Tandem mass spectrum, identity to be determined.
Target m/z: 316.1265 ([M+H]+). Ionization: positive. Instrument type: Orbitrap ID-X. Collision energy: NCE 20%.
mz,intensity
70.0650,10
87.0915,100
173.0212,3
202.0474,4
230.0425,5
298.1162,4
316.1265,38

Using [M+H]+, the arithmetic 316.1265 - 1.0073 gives 315.1192 Da for M.
Elemental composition C14H16F3N3O2 (-0.8 ppm, RDBE 7), picked from 24 formulas within 5 ppm.
Fragment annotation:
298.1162 C14H15F3N3O+, loss of water (H2O)
230.0425 C10H7F3NO2+, loss of C4H10N2
202.0474 C9H7F3NO+, loss of C5H10N2O
173.0212 C8H4F3O+, loss of C6H13N3O
87.0915 C4H11N2+, loss of C10H6F3NO2
70.0650 C4H8N+, loss of C10H9F3N2O2; pyrrolinium (proline/pyrrolidine immonium)
Substructure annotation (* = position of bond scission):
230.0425 *C(=O)CNC(=O)c1cccc(C(F)(F)F)c1
202.0474 *CNC(=O)c1cccc(C(F)(F)F)c1
173.0212 *C(=O)c1cccc(C(F)(F)F)c1
87.0915 *N1CCC(N)C1
Hence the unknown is NC1CCN(C(=O)CNC(=O)c2cccc(C(F)(F)F)c2)C1, corresponding to C14H16F3N3O2.
